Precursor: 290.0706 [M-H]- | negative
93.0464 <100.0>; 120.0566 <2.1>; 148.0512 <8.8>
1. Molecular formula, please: C14H14ClN3O2
2. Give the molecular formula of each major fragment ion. 148.0512 C7H6N3O-, 93.0464 C5H5N2-
3. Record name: 5-(4-CHLORO-2-METHOXYBENZOYL)-4,5,6,7-TETRAHYDRO-1H-IMIDAZO[4,5-C]PYRIDINE
4. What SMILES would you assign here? COc1cc(Cl)ccc1C(=O)N1CCc2nc[nH]c2C1
5. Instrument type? Bruker timsTOF Pro 2
6. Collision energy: 40 eV
7. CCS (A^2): 164.5
